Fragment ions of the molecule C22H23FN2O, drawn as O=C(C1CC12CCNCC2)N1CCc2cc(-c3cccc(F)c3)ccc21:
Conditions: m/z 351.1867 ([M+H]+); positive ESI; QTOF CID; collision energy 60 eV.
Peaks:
77.040|21%
79.055|47%
81.071|66%
91.055|19%
94.066|14%
109.066|40%
110.098|15%
165.071|49%
185.077|29%
192.081|17%
195.061|10%
196.068|11%
197.077|12%
198.073|22%
199.080|29%
202.066|11%
211.080|23%
212.088|100%
214.104|53%
222.072|48%
